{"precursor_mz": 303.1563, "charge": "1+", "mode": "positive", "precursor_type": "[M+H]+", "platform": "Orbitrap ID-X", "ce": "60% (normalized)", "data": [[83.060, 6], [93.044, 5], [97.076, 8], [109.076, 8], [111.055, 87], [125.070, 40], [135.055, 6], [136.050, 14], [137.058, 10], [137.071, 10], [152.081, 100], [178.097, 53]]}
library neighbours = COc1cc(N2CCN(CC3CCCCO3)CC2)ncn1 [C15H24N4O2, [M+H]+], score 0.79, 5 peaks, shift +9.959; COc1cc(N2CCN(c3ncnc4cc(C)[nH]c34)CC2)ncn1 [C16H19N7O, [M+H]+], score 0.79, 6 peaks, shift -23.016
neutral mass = 302.1491
formula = C14H18N6O2
fragments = 178.097 C9H12N3O+, 152.081 C7H10N3O+, 111.055 C5H7N2O+
name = 3-[4-(6-methoxypyrimidin-4-yl)piperazin-1-yl]-1-methyl-1,2-dihydropyrazin-2-one
smiles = COc1cc(N2CCN(c3nccn(C)c3=O)CC2)ncn1
